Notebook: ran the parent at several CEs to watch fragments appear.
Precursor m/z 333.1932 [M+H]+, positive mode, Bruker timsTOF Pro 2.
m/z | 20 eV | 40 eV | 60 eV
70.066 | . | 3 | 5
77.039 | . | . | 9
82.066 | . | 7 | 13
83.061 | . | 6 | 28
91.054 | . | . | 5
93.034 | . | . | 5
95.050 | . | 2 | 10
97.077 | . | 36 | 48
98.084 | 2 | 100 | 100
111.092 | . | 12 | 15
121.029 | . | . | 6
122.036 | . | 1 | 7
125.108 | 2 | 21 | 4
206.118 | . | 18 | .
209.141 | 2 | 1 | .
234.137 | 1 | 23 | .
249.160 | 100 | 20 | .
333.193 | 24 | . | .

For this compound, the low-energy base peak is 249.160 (C14H21N2O2+) and the high-energy base peak is 98.084 (C5H10N2+).
1. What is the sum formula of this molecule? C17H24N4O3
2. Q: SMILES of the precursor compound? COc1ccccc1OCCN1CCN(C)C(c2nc(C)no2)C1
